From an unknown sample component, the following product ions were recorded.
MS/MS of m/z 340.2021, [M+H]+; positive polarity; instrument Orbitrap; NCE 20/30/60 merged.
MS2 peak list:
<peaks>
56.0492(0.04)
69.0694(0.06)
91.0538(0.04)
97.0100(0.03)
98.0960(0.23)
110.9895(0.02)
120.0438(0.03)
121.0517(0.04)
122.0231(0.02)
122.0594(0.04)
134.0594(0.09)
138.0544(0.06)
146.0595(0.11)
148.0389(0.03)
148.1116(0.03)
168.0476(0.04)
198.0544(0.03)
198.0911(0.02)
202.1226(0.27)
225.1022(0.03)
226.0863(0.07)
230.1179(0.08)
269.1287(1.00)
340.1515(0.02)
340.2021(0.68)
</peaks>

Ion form [M+H]+; neutral M computed as 340.2021 - 1.0073 = 339.1948.
Mass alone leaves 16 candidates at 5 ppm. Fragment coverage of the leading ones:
C12H27ClFN7O -0.4 ppm, 81%
C20H25N3O2 +0.4 ppm, 96%
C10H23F2N9O2 +1.6 ppm, 78%
C17H26FN3O3 -2.9 ppm, 94%
C18H30NO3P -4.4 ppm, 88%
Highest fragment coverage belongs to C20H25N3O2, which deviates by +0.4 ppm and has RDBE 10.
Explained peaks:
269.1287 C16H17N2O2+, loss of pyrrolidine (C4H9N)
226.0863 C14H12NO2+, loss of C6H14N2
146.0595 C9H8NO+, loss of C11H18N2O
138.0544 C7H8NO2+, loss of C13H18N2
134.0594 C8H8NO+, loss of C12H18N2O
98.0960 C6H12N+, loss of C14H14N2O2
69.0694 C5H9+, loss of C15H17N3O2
Structural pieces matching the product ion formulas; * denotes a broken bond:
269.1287 *CCn1cc(C(=O)Nc2ccc(CC)cc2)ccc1=O
146.0595 *C(=O)Nc1ccc(CC)cc1
138.0544 *Cn1cc(C(*)=O)ccc1=O
134.0594 *Cc1ccc(NC(*)=O)cc1
Assigned: N-(4-ETHYLPHENYL)-6-OXO-1-[2-(PYRROLIDIN-1-YL)ETHYL]-1,6-DIHYDROPYRIDINE-3-CARBOXAMIDE / C20H25N3O2 / CCc1ccc(NC(=O)c2ccc(=O)n(CCN3CCCC3)c2)cc1
